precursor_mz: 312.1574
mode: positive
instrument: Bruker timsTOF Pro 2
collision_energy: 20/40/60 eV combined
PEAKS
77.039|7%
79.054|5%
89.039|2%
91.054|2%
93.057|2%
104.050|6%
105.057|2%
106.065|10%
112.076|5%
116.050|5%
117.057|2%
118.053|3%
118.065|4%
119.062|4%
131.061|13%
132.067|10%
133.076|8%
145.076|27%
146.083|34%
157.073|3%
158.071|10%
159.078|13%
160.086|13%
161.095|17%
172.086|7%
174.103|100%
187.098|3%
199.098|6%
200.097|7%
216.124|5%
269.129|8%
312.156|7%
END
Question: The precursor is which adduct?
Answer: [M+H]+
Question: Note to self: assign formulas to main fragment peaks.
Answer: 174.103 C10H12N3+, 172.086 C10H10N3+, 160.086 C9H10N3+, 158.071 C9H8N3+, 106.065 C7H8N+
Question: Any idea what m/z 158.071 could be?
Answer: C9H8N3+
Question: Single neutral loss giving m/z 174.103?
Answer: C5H6N4O
Question: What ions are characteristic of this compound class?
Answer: 77.039 = phenyl
Question: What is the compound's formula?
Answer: C15H17N7O
Question: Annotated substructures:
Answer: aniline nitrogen; benzene ring
Question: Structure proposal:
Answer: Cc1ccc(NCc2noc(C3CC3)n2)cc1-n1nnnc1C
Question: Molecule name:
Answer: N-[(5-cyclopropyl-1,2,4-oxadiazol-3-yl)methyl]-4-methyl-3-(5-methyl-1H-1,2,3,4-tetrazol-1-yl)aniline
